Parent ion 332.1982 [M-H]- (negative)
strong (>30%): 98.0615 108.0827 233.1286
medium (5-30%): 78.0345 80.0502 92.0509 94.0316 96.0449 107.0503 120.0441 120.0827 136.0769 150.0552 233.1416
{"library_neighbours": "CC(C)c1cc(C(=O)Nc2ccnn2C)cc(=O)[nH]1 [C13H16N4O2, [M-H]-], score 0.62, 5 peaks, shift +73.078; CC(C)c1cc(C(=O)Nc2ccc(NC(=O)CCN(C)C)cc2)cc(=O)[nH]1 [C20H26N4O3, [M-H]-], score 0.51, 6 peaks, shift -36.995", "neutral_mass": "333.2052", "formula": "C18H27N3O3", "fragments": "233.1286 C13H17N2O2-, 108.0827 C7H10N-, 98.0615 C5H8NO-, 96.0449 C5H6NO-, 80.0502 C5H6N-", "smiles": "CC(C)c1[nH]ccc1C(=O)N1CCCC(O)(C(=O)N2CCCC2)C1", "instrument": "Bruker timsTOF Pro 2", "collision_energy": "60 eV", "ccs": "185.4"}
